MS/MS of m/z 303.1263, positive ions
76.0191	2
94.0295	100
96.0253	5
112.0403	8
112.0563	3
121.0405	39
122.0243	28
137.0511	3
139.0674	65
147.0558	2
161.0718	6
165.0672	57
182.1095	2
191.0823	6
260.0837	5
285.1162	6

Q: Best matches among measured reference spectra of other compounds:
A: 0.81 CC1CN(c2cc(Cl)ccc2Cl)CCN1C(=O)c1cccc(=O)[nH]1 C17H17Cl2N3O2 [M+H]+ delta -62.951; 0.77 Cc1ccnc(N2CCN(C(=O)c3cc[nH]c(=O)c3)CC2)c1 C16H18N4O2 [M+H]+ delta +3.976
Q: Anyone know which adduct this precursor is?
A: [M+H]+
Q: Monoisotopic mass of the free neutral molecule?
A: 302.1179
Q: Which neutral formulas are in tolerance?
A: C17H19ClN2O (+1.4 ppm), C15H15FN4O2 (+3.7 ppm), C10H21F2N2O4P (-5.5 ppm), C8H12F2N10O (+8.8 ppm), C13H23N2O2PS (-9.1 ppm); 44 CHNOPSFCl formulas within 10 ppm
Q: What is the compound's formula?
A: C15H15FN4O2
Q: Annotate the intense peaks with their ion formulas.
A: 285.1162 C15H14FN4O+; 260.0837 C13H11FN3O2+; 191.0823 C10H11N2O2+; 165.0672 C8H9N2O2+; 139.0674 C7H8FN2+; 137.0511 C7H6FN2+; 122.0243 C6H4NO2+; 96.0253 C5H3FN+
Q: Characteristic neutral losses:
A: H2O (water) to 285.1162
Q: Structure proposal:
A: O=C(c1cc(O)ccn1)N1CCN(c2ccc(F)cn2)CC1
Q: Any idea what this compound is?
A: 2-[4-(5-fluoropyridin-2-yl)piperazine-1-carbonyl]pyridin-4-ol
Q: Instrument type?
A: Bruker timsTOF Pro 2
Q: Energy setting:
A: 40 eV
